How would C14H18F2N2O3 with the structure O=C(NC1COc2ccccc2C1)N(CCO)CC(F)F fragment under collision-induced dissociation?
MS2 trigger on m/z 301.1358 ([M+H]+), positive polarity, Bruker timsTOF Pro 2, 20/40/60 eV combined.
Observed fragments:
{77.0394, 5}  {79.0549, 3}  {88.0563, 20}(C4H7FN+)  {103.0551, 3}  {105.0704, 16}(C8H9+)  {108.0624, 51}(C4H8F2N+)  {124.0573, 5}(C4H8F2NO+)  {126.0732, 100}(C4H10F2NO+)  {133.0652, 13}(C9H9O+)  {301.1360, 7}(C14H19F2N2O3+)
